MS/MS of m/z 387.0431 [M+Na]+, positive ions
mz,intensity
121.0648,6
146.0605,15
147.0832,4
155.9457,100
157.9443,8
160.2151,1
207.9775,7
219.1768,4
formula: C15H17BrN4O2
name: 5-bromo-N-[1-(5-ethyl-1,2,4-oxadiazol-3-yl)cyclopentyl]pyridine-2-carboxamide
smiles: CCc1nc(C2(NC(=O)c3ccc(Br)cn3)CCCC2)no1
instrument: Bruker timsTOF Pro 2
collision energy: 60 eV
ccs: 190.4
